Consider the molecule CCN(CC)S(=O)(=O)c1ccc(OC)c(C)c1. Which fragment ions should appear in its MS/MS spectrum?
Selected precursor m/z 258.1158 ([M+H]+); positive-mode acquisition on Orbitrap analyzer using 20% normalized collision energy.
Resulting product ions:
strong (>30%): 185.0267
medium (5-30%): 258.1158 139.0753 137.0597 72.0806
